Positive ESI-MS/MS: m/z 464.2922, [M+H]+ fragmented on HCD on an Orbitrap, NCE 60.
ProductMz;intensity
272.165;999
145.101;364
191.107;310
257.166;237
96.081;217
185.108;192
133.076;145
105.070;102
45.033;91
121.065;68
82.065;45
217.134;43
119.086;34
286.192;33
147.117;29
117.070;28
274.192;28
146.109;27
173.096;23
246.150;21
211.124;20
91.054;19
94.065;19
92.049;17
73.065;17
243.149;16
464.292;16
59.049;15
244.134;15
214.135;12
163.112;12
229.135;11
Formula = C28H37N3O3
Smiles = C1(c2nc3ccccc3n2CCOCC)CCN(CCc2ccc(C(C)(C)C(=O)O)cc2)CC1
Name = Bilastine
